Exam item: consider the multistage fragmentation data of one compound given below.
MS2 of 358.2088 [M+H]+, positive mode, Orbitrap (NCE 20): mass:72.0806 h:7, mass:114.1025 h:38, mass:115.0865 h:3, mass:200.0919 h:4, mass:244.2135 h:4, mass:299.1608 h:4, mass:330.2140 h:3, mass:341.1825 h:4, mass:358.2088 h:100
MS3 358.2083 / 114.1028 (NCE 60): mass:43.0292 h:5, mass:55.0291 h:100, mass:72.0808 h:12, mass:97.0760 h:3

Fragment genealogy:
C15H28N5O5+, minus C10H16N2O5 gives C5H12N3+
- Proposed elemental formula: C15H27N5O5
- Output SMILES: CC(C)CC(NC(=O)C1OC1C(=O)O)C(=O)NCCCCN=C(N)N
